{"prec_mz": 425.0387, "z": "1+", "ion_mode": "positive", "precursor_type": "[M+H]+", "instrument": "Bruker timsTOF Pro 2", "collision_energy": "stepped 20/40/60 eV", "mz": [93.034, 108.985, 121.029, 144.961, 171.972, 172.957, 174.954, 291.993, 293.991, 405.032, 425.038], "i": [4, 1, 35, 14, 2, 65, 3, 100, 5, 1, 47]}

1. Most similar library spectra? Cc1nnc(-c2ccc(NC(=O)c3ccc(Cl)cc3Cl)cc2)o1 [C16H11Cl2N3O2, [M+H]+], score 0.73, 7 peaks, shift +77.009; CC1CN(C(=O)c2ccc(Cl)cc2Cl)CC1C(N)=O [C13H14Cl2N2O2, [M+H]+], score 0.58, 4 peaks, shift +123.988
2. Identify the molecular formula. C18H12Cl2F2N4O2
3. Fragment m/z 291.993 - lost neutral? C4H5F2N3
4. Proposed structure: O=C(Nc1cnn(C(F)F)c1)c1ccc(NC(=O)c2cc(Cl)cc(Cl)c2)cc1
5. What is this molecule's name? 3,5-dichloro-N-(4-{[1-(difluoromethyl)-1H-pyrazol-4-yl]carbamoyl}phenyl)benzamide
